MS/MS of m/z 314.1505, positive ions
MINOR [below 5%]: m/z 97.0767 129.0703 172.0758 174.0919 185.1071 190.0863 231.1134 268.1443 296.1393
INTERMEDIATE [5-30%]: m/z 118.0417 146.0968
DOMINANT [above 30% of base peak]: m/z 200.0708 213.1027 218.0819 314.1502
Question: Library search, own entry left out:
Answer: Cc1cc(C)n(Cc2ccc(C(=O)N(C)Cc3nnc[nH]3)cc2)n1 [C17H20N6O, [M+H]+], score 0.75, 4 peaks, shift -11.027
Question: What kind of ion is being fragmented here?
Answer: [M+H]+
Question: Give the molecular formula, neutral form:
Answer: C17H19N3O3
Question: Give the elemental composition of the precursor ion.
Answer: C17H20N3O3+
Question: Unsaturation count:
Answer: 10
Question: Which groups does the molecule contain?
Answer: carboxylic acid; amide; benzene ring; pyrazole
Question: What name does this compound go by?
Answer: 1-{4-[(3,5-dimethyl-1H-pyrazol-1-yl)methyl]benzamido}cyclopropane-1-carboxylic acid
Question: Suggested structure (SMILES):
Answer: c1(C)cc(C)n(Cc2ccc(C(=O)NC3(C(=O)O)CC3)cc2)n1
Question: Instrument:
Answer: Bruker timsTOF Pro 2
Question: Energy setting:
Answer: 20 eV
Question: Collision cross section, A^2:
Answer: 182.9
